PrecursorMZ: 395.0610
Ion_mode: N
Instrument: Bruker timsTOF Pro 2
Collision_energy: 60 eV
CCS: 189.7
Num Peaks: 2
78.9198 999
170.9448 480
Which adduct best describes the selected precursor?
[M-H]-
What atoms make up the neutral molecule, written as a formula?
C17H21BrN2O4
What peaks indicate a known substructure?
78.9198 = bromide
Structure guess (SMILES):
O=C(O)C(C1CC1)N1CCN(C(=O)COc2ccc(Br)cc2)CC1
